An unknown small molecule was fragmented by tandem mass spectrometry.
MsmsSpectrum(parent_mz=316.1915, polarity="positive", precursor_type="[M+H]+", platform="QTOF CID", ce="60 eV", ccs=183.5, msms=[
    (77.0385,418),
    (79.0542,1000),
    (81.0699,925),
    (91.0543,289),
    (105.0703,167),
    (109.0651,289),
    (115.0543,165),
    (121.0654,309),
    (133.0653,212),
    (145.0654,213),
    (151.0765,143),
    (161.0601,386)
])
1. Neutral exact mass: 315.1834
2. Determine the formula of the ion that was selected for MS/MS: C19H26NO3+
3. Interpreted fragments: 161.0601 C10H9O2+, 145.0654 C10H9O+, 121.0654 C8H9O+, 109.0651 C7H9O+, 91.0543 C7H7+, 81.0699 C6H9+, 79.0542 C6H7+, 77.0385 C6H5+
4. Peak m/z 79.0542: C6H7+
5. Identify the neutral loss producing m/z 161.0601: C9H17NO
6. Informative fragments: 91.0543 = benzyl/tropylium; 77.0385 = phenyl
7. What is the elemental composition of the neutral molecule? C19H25NO3
8. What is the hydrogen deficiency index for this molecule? 8
9. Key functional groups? amide; methoxy; benzene ring; pyrrolidine
10. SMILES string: COc1cc(OC)cc(C2CCN(C(=O)C3C4CCCC43)C2)c1
